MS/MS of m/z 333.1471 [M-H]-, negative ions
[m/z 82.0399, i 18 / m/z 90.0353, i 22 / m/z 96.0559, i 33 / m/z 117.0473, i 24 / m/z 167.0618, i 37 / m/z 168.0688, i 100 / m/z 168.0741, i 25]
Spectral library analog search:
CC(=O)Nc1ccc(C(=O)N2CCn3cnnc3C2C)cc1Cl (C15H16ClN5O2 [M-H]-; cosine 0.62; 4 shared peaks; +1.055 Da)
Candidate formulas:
C18H18N6O (+0.5 ppm), C15H19FN6O2 (-2.9 ppm), C18H23FN2OS (+8.6 ppm), C10H19FN8O4 (+9.1 ppm); 49 CHNOPSFCl formulas within 10 ppm
Formula:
C18H18N6O
SMILES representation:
Cc1nc2n(n1)CCN(C(=O)c1ccc(Nc3ccncc3)cc1)C2
Instrument:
Bruker timsTOF Pro 2
Which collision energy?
60 eV
CCS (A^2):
215.8
